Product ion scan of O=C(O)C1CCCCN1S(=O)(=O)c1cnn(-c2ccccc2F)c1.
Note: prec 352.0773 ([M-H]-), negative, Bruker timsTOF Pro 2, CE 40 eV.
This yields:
# minor (below 5%)
95.031 [C6H4F-]
# moderate (5-30%)
110.042	134.041	159.036 [C9H4FN2-]	225.015 [C9H6FN2O2S-]
# major (above 30% of base peak)
141.046 [C9H5N2-]	161.052 [C9H6FN2-]
